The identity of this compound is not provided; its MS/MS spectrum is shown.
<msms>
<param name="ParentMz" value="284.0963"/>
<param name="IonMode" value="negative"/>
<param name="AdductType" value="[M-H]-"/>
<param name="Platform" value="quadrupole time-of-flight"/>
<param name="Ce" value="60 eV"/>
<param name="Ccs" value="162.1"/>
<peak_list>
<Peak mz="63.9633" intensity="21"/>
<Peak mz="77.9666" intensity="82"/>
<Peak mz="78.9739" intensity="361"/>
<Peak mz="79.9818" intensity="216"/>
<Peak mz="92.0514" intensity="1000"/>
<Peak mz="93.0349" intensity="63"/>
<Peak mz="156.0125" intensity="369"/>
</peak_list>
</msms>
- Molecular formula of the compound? C13H19NO4S
- Tentative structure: CC(C)(C)C(CC(=O)O)NS(=O)(=O)c1ccccc1
